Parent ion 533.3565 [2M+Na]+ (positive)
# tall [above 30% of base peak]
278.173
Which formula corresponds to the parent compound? C14H25NO3. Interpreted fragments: 278.173 C14H25NNaO3+. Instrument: Bruker timsTOF Pro 2. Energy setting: 20/40/60 eV combined. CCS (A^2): 234.7.
